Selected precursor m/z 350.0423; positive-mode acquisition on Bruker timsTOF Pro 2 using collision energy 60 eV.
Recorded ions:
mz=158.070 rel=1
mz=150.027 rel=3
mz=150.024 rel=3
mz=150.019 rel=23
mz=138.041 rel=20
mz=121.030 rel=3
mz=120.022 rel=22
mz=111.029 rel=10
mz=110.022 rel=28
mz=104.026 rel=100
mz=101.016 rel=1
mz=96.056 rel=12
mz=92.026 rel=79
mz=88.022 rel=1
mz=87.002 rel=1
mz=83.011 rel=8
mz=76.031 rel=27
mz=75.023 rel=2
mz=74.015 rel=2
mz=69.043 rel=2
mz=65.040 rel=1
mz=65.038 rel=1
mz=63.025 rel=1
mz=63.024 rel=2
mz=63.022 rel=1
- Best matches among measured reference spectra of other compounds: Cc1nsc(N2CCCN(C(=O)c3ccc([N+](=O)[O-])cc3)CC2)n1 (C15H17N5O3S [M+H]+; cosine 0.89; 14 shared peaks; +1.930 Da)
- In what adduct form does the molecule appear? [M+H]+
- Which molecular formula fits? C12H10F3N3O4S
- IHD? 8
- Write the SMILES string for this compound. O=C(O)c1ccc(S(=O)(=O)Nc2cnn(CC(F)(F)F)c2)cc1
